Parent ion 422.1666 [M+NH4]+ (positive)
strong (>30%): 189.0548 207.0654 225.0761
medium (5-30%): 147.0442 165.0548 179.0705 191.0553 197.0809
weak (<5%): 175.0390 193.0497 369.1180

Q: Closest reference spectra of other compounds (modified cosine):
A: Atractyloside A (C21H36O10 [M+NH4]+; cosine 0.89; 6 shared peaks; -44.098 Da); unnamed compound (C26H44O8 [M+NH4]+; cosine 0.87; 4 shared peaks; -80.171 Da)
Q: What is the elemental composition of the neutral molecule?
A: C17H24O11
Q: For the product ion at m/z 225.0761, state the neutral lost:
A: C6H15NO6
Q: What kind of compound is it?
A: Lipids and lipid-like molecules > Prenol lipids > Terpene glycosides
Q: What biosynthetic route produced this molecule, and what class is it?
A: Terpenoids / Monoterpenoids / Iridoids monoterpenoids
Q: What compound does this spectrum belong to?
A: Theviridoside
Q: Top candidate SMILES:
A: COC(=O)C1=COC(OC2OC(CO)C(O)C(O)C2O)C2C(CO)=CCC12O
Q: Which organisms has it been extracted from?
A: Thevetia peruviana, Recordia reitzii, Lantana camara and 2 more
Q: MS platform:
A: Orbitrap ID-X
Q: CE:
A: 15% (normalized)
